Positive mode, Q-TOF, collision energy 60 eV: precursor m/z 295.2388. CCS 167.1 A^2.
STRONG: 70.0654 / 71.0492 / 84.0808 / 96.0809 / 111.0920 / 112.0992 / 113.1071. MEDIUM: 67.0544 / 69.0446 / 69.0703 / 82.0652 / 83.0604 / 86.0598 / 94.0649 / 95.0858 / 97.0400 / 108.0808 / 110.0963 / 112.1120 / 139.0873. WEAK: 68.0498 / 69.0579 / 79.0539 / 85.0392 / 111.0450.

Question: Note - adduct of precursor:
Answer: [M+H]+
Question: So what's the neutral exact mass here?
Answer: 294.2307
Question: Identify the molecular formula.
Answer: C17H30N2O2
Question: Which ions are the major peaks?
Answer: 112.0992 C6H12N2+; 111.0920 C6H11N2+; 96.0809 C6H10N+; 84.0808 C5H10N+; 71.0492 C4H7O+
Question: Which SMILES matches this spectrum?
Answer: CC(C)C1CC(N2CCCC2)CN1C(=O)CC1CCCO1
